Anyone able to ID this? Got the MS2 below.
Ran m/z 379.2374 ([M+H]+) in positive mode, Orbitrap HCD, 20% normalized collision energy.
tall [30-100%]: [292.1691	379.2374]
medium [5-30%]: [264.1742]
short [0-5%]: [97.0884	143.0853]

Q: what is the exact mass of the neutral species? 378.2307
Report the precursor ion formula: C24H31N2O2+
What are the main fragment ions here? 292.1691 C20H22NO+; 264.1742 C19H22N+; 97.0884 C6H11N+
Looking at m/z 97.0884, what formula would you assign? C6H11N+
What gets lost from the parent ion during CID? C4H9NO (morpholine) to 292.1691
MolecularFormula: C24H30N2O2
How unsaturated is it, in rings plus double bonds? 11
Class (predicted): Diphenylmethanes
Substructures: lactam, tertiary amine, benzene ring, morpholine
Please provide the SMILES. CCN1CC(CCN2CCOCC2)C(c2ccccc2)(c2ccccc2)C1=O
Compound: doxapram
